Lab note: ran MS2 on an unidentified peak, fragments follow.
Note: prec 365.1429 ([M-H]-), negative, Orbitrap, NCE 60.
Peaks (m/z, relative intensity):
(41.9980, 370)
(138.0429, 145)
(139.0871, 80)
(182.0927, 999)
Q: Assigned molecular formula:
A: C17H20F2N4O3
Q: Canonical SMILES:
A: CC(NC(=O)N1CCC2(CC1)NC(=O)N(C)C2=O)c1cccc(F)c1F
